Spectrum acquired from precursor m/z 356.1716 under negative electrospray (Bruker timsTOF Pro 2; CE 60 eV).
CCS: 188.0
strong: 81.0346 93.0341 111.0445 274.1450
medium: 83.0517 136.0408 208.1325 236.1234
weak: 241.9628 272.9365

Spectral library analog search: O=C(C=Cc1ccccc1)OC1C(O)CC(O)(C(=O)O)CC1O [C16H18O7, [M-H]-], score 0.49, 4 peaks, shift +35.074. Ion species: [M+HCOO]-. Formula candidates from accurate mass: C16H25NO5 (+0.4 ppm), C17H21N5O (-3.9 ppm), C15H26N3O2P (-9.2 ppm); 20 CHNOPSFCl formulas within 10 ppm. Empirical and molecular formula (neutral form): C16H25NO5. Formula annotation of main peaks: 274.1450 C16H20NO3-, 111.0445 C6H7O2-, 93.0341 C6H5O-. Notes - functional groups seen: amide; alcohol. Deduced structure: O=C(NC1CCOC2(CCCC2)C1)C1=CC(O)C(O)C(O)C1. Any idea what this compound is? (3R,4S,5R)-3,4,5-trihydroxy-N-{6-oxaspiro[4.5]decan-9-yl}cyclohex-1-ene-1-carboxamide.
